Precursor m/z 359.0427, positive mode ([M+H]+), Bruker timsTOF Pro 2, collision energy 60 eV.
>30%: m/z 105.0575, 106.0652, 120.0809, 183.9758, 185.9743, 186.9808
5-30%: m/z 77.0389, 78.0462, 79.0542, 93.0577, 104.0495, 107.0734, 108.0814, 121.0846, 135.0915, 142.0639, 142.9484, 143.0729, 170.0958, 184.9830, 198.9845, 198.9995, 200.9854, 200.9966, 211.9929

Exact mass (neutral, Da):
358.0351
Elemental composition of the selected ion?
C14H20BrN2O2S+
Assign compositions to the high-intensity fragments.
198.9995 C8H10BrN+, 183.9758 C7H7BrN+, 120.0809 C8H10N+, 79.0542 C6H7+, 78.0462 C6H6+, 77.0389 C6H5+
Peak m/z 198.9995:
C8H10BrN+
Neutral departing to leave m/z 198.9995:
C6H10NO2S
Fingerprint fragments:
77.0389 = phenyl
Elemental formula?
C14H19BrN2O2S
RDBE:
6
Which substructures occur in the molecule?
aniline nitrogen; sulfonamide; benzene ring; aryl bromide; alkyne
Any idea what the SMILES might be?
C#CC(C)(C)N(C)S(=O)(=O)c1cc(N(C)C)ccc1Br
